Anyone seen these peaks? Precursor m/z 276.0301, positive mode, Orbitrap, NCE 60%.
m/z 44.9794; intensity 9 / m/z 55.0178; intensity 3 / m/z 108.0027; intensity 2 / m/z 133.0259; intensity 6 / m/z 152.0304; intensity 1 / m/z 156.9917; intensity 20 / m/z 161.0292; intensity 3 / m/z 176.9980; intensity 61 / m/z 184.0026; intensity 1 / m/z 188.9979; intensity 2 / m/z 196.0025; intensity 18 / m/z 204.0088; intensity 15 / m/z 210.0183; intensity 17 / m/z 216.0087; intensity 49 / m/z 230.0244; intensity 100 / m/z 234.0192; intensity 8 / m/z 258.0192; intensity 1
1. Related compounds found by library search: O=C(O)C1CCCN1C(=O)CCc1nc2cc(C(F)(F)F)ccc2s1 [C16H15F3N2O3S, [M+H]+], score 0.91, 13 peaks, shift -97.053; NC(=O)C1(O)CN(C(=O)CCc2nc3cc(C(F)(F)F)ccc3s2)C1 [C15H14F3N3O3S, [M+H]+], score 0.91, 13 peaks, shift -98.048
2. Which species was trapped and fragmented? [M+H]+
3. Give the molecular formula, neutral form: C11H8F3NO2S
4. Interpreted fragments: 230.0244 C10H7F3NS+; 216.0087 C9H5F3NS+; 196.0025 C9H4F2NS+
5. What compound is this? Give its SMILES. C(F)(F)(F)c1ccc2sc(CCC(=O)O)nc2c1
